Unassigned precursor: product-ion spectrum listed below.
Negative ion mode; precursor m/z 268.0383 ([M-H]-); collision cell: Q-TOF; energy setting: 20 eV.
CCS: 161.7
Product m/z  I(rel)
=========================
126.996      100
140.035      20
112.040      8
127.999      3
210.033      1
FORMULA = C12H12ClNO4
SMILES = O=C(COc1ccccc1Cl)NC1(C(=O)O)CC1
